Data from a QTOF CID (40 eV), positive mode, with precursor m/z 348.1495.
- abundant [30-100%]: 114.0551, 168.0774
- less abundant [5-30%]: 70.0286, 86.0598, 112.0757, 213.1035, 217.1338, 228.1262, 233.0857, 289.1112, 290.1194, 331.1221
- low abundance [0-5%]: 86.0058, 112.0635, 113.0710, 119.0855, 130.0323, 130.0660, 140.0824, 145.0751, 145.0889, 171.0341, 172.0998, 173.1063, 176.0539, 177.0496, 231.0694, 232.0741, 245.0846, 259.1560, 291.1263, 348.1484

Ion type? [M+H]+
Neutral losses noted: H3N (ammonia) to 331.1221
Neutral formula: C16H21N5O2S
Propose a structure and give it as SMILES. NC(=O)CSc1nnc(N2CCOCC2)n1-c1cccc(CC)c1
